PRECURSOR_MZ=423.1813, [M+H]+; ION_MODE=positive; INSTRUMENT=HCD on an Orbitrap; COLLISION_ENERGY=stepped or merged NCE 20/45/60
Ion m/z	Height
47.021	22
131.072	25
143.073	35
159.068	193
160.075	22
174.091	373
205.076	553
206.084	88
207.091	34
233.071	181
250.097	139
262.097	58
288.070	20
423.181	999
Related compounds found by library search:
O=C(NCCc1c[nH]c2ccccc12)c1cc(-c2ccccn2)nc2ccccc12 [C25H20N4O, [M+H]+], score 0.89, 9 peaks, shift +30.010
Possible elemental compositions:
C26H22N4O2 (-0.6 ppm), C20H28Cl2N6 (-2.9 ppm), C11H20F6N10O (+3.4 ppm), C20H27ClN4O4 (+4.6 ppm); 82 CHNOPSFCl formulas within 5 ppm
Predicted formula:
C26H22N4O2
Which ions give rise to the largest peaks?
250.097 C15H12N3O+, 233.071 C15H9N2O+, 206.084 C14H10N2+, 205.076 C14H9N2+, 174.091 C11H12NO+
Compound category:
Organoheterocyclic compounds / Quinolines and derivatives
Structure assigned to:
N-[2-(5-METHOXY-1H-INDOL-3-YL)ETHYL]-2-(PYRIDIN-2-YL)QUINOLINE-4-CARBOXAMIDE
Write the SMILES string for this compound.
O=C(NCCc1c[nH]c2ccc(OC)cc12)c1cc(-c2ccccn2)nc2ccccc12
